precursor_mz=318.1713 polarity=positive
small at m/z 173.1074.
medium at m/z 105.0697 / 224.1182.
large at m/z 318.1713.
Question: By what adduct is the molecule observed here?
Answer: [M+H]+
Question: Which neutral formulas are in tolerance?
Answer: C19H19N5 (-0.1 ppm), C8H24FN7O3S (-1.6 ppm), C11H23N7O2S (+2.0 ppm), C18H23NO4 (+4.1 ppm), C16H25F2NOS (+4.8 ppm); 14 CHNOPSFCl formulas within 5 ppm
Question: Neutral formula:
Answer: C19H19N5
Question: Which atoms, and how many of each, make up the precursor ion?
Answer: C19H20N5+
Question: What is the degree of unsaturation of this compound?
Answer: 13
Question: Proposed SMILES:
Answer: N1(c2cnc3ccccc3n2)CCC2CN(c3ccccn3)CC21
Question: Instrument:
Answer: Orbitrap ID-X
Question: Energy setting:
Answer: NCE 20
